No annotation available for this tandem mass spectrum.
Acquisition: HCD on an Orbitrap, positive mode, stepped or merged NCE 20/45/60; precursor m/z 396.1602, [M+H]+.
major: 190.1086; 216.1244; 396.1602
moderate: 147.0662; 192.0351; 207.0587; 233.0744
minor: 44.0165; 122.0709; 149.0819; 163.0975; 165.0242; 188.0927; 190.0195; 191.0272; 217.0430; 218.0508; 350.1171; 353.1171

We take [M+H]+, so the intact neutral weighs 396.1602 - 1.0073 = 395.1529 Da.
A 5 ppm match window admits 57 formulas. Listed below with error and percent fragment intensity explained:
C19H21N7OS +0.2 ppm, 99%
C18H23ClFN5O2 +1.2 ppm, 99%
C16H22FN7O2S -2.7 ppm, 99%
Rather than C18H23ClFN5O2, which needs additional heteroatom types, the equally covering C19H21N7OS is selected (+0.2 ppm, RDBE 13).
How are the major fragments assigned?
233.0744 C12H13N2OS+, loss of C7H9N5
216.1244 C11H14N5+, loss of C8H8N2OS
207.0587 C10H11N2OS+, loss of C9H11N5
192.0351 C9H8N2OS+, loss of C10H14N5
191.0272 C9H7N2OS+, loss of C10H15N5
190.1086 C9H12N5+, loss of C10H10N2OS
190.0195 C9H6N2OS+, loss of C10H16N5
147.0662 C7H7N4+, loss of C12H15N3OS
Portions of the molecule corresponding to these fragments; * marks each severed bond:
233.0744 *CCN(CC*)c1nc2c(OC)cccc2s1
216.1244 *CCN(CC*)c1nc(C)nc2c1cnn2C
147.0662 *c1nc(C)nc2c1cnn2C
Our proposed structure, COc1cccc2sc(N3CCN(c4nc(C)nc5c4cnn5C)CC3)nc12, matches the formula C19H21N7OS.
